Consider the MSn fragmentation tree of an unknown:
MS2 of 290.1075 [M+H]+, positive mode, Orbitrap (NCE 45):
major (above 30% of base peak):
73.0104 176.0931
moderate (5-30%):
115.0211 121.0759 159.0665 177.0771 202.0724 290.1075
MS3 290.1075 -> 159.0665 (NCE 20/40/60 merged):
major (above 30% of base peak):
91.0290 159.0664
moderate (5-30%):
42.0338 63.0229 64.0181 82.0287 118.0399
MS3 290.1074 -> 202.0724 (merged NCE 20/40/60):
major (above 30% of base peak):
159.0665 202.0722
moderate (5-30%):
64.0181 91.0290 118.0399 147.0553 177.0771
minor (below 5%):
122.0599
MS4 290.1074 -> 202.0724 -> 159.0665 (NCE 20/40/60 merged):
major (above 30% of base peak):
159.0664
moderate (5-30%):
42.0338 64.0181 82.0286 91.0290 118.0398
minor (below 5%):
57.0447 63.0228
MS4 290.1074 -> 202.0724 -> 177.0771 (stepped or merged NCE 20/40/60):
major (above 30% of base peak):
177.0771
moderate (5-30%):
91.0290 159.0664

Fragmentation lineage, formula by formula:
C13H16N5OS+ -(C5H9NOS)-> C8H7N4+
C13H16N5OS+ -(C4H8S)-> C9H8N5O+ -(CHNO)-> C8H7N4+
1. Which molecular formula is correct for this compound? C13H15N5OS
2. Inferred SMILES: Cc1nc(-c2ccnc(NC(=O)CC3CSC3)c2)n[nH]1
